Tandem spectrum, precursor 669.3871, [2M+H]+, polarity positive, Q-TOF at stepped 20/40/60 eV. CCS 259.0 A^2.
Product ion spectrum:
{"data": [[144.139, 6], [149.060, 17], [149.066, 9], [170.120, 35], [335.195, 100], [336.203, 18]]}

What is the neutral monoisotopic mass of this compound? 334.1893
What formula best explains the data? C18H26N2O4
Peak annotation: 335.195 C18H27N2O4+; 149.060 C9H9O2+; 144.139 C8H18NO+
Please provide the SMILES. CC(C)CC1COCCN1C(=O)NCc1ccc2c(c1)OCCO2
